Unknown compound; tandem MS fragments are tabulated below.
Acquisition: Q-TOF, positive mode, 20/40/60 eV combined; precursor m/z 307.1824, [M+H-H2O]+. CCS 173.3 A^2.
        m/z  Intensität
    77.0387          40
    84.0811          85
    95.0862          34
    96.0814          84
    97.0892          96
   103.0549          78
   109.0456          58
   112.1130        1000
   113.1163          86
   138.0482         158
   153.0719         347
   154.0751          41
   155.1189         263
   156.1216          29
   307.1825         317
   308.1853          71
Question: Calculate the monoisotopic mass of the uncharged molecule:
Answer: 324.1849
Question: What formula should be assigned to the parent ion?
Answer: C17H24FN2O2+
Question: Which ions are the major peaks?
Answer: 155.1189 C8H15N2O+, 153.0719 C9H10FO+, 112.1130 C7H14N+
Question: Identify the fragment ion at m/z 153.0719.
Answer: C9H10FO+
Question: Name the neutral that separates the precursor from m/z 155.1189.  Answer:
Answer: C9H9FO
Question: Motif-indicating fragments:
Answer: 109.0456 = fluorobenzyl; 77.0387 = phenyl
Question: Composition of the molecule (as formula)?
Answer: C17H25FN2O3
Question: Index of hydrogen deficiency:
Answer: 6
Question: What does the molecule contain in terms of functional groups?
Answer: alcohol, methoxy, urea, benzene ring, pyrrolidine, aryl fluoride
Question: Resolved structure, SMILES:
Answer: COc1cc(C(C)NC(=O)N2CCCC2C(C)(C)O)ccc1F
Question: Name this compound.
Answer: N-[1-(4-fluoro-3-methoxyphenyl)ethyl]-2-(2-hydroxypropan-2-yl)pyrrolidine-1-carboxamide
